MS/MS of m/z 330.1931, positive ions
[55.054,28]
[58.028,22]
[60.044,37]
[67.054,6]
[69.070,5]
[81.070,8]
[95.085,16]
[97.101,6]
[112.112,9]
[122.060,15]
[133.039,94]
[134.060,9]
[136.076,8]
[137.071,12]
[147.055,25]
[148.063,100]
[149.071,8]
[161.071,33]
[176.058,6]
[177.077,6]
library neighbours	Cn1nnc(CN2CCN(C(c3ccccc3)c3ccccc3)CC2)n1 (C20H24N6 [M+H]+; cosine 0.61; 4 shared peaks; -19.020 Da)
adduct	[M+H]+
neutral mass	329.1852
formula	C17H23N5O2
fragments	112.112 C7H14N+; 95.085 C7H11+; 60.044 C2H6NO+; 58.028 C2H4NO+; 55.054 C4H7+
groups	amide, methoxy, pyridine
smiles	COc1ccc(-c2cn(CC(=O)NC3CCCCCC3)nn2)cn1
instrument	Orbitrap ID-X
collision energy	NCE 45
